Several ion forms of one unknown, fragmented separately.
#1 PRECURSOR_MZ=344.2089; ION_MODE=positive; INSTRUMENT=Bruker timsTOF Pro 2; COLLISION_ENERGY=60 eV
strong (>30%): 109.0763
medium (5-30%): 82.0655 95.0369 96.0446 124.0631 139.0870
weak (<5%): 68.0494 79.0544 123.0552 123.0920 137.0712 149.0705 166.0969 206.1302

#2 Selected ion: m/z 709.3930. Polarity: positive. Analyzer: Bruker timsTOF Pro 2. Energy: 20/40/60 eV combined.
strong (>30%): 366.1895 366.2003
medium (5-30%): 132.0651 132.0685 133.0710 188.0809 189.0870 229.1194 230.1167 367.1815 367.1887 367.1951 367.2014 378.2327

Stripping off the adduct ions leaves 343.2016 from 344.2089 as [M+H]+; 343.2019 from 709.3930 as [2M+Na]+.
Top-ranked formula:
C18H25N5O2
Which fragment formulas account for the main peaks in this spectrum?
from the [2M+Na]+ precursor, 366.1895 C18H25N5NaO2+; 188.0809 C10H10N3O+; 132.0685 C8H8N2+
What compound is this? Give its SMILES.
Cc1cc(C)n(CC(=O)N2CCC(Oc3cccnc3N(C)C)C2)n1
Structure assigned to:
2-(3,5-dimethyl-1H-pyrazol-1-yl)-1-(3-{[2-(dimethylamino)pyridin-3-yl]oxy}pyrrolidin-1-yl)ethan-1-one
